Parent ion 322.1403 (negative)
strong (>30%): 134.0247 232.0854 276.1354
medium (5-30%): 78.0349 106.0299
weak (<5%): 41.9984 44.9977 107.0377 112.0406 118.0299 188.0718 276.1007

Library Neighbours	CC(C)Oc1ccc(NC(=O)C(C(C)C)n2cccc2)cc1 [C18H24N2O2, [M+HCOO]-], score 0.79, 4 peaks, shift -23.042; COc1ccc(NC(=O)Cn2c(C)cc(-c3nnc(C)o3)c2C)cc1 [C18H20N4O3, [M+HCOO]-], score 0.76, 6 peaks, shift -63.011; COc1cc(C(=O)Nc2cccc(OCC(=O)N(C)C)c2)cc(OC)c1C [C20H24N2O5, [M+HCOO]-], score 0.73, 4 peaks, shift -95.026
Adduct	[M+HCOO]-
Neutral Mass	277.1426
Candidate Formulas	C9H20ClN7O (+1.1 ppm), C12H21F2N3S (-1.2 ppm), C8H20N7O2P (+1.8 ppm), C14H19N3O3 (-2.0 ppm); 6 CHNOPSFCl formulas within 5 ppm
Formula	C14H19N3O3
Diagnostic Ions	41.9984 = cyanate
Smiles	c1cc(OCCN)ccc1NC(=O)C1CCC(=O)NC1
Instrument	Orbitrap ID-X, MSn scans merged into one pseudo-MS2
Collision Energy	NCE 15/20/40/60 merged
